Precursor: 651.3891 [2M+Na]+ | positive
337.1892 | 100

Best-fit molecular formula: C19H26N2O2. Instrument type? Bruker timsTOF Pro 2. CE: 20/40/60 eV combined. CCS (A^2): 258.1.
